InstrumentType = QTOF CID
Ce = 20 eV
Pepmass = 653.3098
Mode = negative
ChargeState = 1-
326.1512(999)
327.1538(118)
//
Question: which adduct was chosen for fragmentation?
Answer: [2M-H]-
Question: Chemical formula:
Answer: C18H21N3O3
